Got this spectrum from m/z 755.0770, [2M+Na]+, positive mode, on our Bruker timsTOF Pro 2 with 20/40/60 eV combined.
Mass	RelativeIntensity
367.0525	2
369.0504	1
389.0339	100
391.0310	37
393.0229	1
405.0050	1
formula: C16H15ClN2O4S
